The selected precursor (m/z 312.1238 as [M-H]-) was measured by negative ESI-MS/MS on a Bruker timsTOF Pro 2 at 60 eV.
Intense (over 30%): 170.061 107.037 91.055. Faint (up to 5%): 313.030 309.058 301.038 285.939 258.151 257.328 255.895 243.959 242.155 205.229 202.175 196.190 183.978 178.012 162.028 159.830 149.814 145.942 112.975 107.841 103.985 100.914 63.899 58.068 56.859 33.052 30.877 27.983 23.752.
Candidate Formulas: C18H19NO4 (-1.1 ppm), C8H21Cl2N9 (+4.4 ppm), C11H16F5N5 (-4.8 ppm); 37 CHNOPSFCl formulas within 10 ppm
Formula: C18H19NO4
Smiles: O=C(O)c1coc(C(=O)N2CCCC2CCc2ccccc2)c1
